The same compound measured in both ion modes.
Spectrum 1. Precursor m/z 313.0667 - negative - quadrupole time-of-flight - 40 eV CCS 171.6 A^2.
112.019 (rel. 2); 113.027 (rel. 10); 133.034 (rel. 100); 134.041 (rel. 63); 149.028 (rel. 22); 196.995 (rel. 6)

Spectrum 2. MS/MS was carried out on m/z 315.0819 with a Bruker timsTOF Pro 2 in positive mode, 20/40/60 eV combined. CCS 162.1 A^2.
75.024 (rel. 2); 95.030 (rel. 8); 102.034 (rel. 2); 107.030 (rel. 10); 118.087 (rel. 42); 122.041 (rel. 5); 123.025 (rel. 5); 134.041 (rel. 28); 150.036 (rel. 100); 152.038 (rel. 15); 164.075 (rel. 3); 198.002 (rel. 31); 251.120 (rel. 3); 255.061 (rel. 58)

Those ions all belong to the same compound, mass 314.0740 from 313.0667 as [M-H]-; 314.0746 from 315.0819 as [M+H]+.
FORMULA	C13H15FN2O4S
FRAGMENTS	from the [M-H]- precursor, 134.041 C8H5FN-
SMILES	COC(=O)C(C)N(C)S(=O)(=O)c1c[nH]c2cccc(F)c12
